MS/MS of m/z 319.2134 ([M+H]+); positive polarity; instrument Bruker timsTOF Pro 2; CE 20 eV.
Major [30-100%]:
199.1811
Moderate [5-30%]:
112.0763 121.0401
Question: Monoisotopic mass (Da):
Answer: 318.2056
Question: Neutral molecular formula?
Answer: C17H26N4O2
Question: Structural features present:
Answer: amide, urea, pyridine, piperidine
Question: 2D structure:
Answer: CC(C)C(C)NC(=O)C1CCN(C(=O)Nc2ccncc2)CC1
